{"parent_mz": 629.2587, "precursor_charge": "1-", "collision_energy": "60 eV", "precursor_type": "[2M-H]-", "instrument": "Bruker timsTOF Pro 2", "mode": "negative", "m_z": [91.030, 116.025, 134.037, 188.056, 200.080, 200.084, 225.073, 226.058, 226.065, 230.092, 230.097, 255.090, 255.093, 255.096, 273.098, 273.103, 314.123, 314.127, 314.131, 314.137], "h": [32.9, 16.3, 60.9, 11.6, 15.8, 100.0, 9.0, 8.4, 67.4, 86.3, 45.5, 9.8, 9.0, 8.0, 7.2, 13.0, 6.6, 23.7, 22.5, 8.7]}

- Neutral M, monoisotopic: 315.1331
- What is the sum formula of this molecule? C15H17N5O3
- Peak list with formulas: 230.092 C12H12N3O2-, 200.084 C11H10N3O-, 134.037 C6H4N3O-
- Best-matching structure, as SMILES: Cc1noc(C(NC(=O)c2cc(C#N)c[nH]2)C2CCOCC2)n1
- Name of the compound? 4-cyano-N-[(3-methyl-1,2,4-oxadiazol-5-yl)(oxan-4-yl)methyl]-1H-pyrrole-2-carboxamide
